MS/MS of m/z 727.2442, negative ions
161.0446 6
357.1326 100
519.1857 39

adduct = [M+HCOO]-
formula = C32H42O16
fragments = 519.1857 C26H31O11-
class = Lignan glycosides
np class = Shikimates and Phenylpropanoids; Lignans; Furofuranoid lignans
groups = alcohol; methoxy; glycoside; benzene ring
smiles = COc1cc(C2OCC3C(c4ccc(OC5OC(CO)C(O)C(O)C5O)c(OC)c4)OCC23)ccc1OC1OC(CO)C(O)C(O)C1O
name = Pinoresinol diglucoside
reported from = Eucommia ulmoides, Sedum sarmentosum and 1 more
instrument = Orbitrap ID-X
collision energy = 20% (normalized)
